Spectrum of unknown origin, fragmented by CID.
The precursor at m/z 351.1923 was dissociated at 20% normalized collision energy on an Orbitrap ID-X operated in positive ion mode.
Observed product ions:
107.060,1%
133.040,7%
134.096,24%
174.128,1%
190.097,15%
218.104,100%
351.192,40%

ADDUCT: [M+H]+
NEUTRAL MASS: 350.1855
PRECURSOR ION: C19H23N6O+
FRAGMENTS: 218.104 C10H12N5O+, 134.096 C9H12N+
FORMULA: C19H22N6O
RDBE: 12
GROUPS: amide, tertiary amine, benzene ring, pyridine
NAME: 3-methyl-N-[2-(1,2,3,4-tetrahydroisoquinolin-2-yl)propyl]-3H-[1,2,3]triazolo[4,5-b]pyridine-6-carboxamide
SMILES: c1cccc2c1CN(C(C)CNC(=O)c1cnc3c(c1)nnn3C)CC2
